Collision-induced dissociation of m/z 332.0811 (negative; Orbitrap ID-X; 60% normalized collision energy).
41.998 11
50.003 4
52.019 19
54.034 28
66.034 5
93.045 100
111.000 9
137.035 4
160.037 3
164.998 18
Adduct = [M-H]-
Candidate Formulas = C13H19NO7S (+0.5 ppm), C9H16ClN9OS (-1.0 ppm), C16H16ClN3O3 (+1.1 ppm), C12H17F2N5S2 (-2.9 ppm), C12H20ClF3NO2P (+3.4 ppm); 34 CHNOPSFCl formulas within 5 ppm
Formula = C16H16ClN3O3
Fragments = 164.998 C8H4ClNO-; 111.000 C6H4Cl-; 93.045 C5H5N2-; 54.034 C3H4N-; 52.019 C3H2N-; 41.998 CNO-
Groups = carboxylic acid; amide; benzene ring; pyrimidine; aryl chloride
Smiles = CCC(NC(=O)c1ccnc(C)n1)(C(=O)O)c1ccc(Cl)cc1
